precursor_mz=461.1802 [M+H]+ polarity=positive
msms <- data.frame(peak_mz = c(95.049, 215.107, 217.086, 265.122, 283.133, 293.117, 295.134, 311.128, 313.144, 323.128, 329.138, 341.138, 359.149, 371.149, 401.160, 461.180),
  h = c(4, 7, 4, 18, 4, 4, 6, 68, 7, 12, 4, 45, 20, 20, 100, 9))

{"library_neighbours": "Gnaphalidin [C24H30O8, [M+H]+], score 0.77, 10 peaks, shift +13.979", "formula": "C24H28O9", "fragments": "401.160 C22H25O7+; 341.138 C20H21O5+; 311.128 C19H19O4+", "np_class": "Terpenoids; Diterpenoids; Colensane and Clerodane diterpenoids", "smiles": "CC(=O)OCC12C(=O)CC(C)C3(CC(c4ccoc4)OC3=O)C1CCC(OC(C)=O)C21CO1", "name": "Teucryeminone", "main_genus": "Teucrium", "instrument": "Orbitrap ID-X", "collision_energy": "NCE 15%"}
